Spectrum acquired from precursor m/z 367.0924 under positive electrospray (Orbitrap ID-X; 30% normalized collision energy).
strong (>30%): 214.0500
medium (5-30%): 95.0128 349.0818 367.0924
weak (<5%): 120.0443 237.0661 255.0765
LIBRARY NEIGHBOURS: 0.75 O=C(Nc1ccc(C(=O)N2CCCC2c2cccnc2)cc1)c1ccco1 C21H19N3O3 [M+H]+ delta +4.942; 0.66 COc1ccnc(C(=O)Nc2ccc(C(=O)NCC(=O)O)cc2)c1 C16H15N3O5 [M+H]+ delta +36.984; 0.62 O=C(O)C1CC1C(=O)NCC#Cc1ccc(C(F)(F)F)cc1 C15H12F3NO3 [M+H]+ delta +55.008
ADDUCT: [M+H]+
CANDIDATE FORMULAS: C19H14N2O6 (-0.2 ppm), C10H16FN6O6P (-0.5 ppm), C10H24FN2O5PS2 (+0.8 ppm), C11H19Cl2F3N4O2 (+3.8 ppm), C10H13F3N8O2S (+4.6 ppm); 73 CHNOPSFCl formulas within 5 ppm
FORMULA: C19H14N2O6
CLASS: Benzene and substituted derivatives / Anilides
SMILES: O=C(Nc1ccc(O)c(C(=O)O)c1)c1cccc(NC(=O)c2ccco2)c1
